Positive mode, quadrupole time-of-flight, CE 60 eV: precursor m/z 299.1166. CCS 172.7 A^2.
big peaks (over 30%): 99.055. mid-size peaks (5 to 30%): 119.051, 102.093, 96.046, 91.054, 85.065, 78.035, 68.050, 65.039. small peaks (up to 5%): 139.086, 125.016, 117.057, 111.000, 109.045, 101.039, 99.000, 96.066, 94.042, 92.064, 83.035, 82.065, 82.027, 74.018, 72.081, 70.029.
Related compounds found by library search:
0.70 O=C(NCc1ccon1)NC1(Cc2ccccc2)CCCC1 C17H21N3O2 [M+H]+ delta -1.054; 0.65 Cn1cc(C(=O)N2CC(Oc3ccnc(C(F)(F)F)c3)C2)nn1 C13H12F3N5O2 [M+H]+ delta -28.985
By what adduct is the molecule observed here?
[M+H]+
What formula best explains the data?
C14H19ClN2O3
Peak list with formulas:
99.055 C4H7N2O+, 91.054 C7H7+, 68.050 C4H6N+
Do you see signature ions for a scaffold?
125.016 = chlorobenzyl
From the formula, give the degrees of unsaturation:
6
Any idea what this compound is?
N-[2-(3-chlorophenoxy)ethyl]-3-(methoxymethyl)azetidine-1-carboxamide
SMILES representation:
COCC1CN(C(=O)NCCOc2cccc(Cl)c2)C1
